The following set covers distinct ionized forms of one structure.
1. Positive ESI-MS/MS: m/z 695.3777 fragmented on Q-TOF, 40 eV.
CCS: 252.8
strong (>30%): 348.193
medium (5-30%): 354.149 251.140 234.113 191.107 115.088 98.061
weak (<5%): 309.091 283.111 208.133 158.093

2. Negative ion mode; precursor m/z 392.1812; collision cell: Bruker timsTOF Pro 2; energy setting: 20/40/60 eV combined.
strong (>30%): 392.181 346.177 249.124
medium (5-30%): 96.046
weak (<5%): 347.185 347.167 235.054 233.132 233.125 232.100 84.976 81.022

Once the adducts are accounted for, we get 347.1852 from 695.3777 as [2M+H]+; 347.1830 from 392.1812 as [M+HCOO]-.
Question: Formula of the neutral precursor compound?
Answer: C18H25N3O4
Question: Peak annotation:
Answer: from the [M+HCOO]- precursor, 347.185 C18H25N3O4-; 346.177 C18H24N3O4-; 249.124 C13H17N2O3-; 96.046 C5H6NO-; 81.022 C4H3NO-
Question: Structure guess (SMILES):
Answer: CN1CC(NC(=O)NCC(C)(C)c2ccc3c(c2)OCCO3)CC1=O
